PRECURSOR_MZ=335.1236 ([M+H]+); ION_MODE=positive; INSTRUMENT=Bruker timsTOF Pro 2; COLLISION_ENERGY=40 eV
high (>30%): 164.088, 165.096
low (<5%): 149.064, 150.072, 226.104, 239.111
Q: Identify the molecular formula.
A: C17H19FN2O2S
Q: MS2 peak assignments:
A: 164.088 C10H11FN+, 150.072 C9H9FN+
Q: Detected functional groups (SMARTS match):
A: aniline nitrogen, sulfonamide, benzene ring, aryl fluoride
Q: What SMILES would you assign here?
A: Cc1cc(F)cc2c1N(Cc1ccccc1S(N)(=O)=O)CCC2
